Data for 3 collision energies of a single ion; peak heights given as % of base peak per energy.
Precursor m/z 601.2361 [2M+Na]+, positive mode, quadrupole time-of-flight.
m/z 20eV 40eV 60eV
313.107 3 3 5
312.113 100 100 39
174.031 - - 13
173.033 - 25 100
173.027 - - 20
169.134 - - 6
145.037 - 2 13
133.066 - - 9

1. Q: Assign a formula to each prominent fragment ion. 173.033 C7H6N2NaO2+
2. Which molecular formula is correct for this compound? C15H16FN3O2
3. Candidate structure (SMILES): O=C(c1nc(C)c(C)[nH]c1=O)N(C)Cc1ccccc1F
